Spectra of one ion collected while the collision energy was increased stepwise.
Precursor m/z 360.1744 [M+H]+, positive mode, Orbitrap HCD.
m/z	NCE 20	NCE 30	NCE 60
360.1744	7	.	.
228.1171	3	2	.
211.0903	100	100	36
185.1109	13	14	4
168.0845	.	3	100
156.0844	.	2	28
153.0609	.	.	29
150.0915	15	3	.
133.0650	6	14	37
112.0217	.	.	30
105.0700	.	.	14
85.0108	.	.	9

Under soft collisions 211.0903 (C10H15N2OS+) leads; under hard collisions 168.0845 (C9H14NS+) leads.
1. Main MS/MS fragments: 211.0903 C10H15N2OS+, 185.1109 C9H17N2S+, 168.0845 C9H14NS+, 156.0844 C8H14NS+, 153.0609 C8H11NS+, 150.0915 C9H12NO+, 133.0650 C9H9O+, 112.0217 C5H6NS+
2. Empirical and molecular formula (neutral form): C19H25N3O2S
3. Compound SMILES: n1c(CCNC(=O)NC2c3ccccc3CC2O)csc1C(C)(C)C
